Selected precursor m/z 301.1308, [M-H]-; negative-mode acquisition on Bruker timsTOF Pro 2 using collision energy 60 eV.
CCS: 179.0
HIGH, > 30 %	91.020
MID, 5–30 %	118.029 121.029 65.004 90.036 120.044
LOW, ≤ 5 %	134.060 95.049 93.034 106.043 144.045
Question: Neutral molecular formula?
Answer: C15H18N4O3
Question: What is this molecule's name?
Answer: 3-[(1,3-dioxaindan-5-yl)methyl]-1-(1,3-dimethyl-1H-pyrazol-5-yl)-3-methylurea
Question: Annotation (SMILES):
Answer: c1cc(CN(C)C(=O)Nc2cc(C)nn2C)cc2c1OCO2
